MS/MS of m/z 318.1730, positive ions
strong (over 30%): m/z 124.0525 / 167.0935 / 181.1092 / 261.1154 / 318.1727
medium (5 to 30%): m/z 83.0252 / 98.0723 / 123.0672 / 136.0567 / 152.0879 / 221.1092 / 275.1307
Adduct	[M+H]+
Formula	C16H20FN5O
Smiles	Cc1nc(C(=O)N2CCN(c3cccc(F)c3)CC2C)n(C)n1
Instrument	Bruker timsTOF Pro 2
Collision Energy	stepped 20/40/60 eV
Ccs	166.7
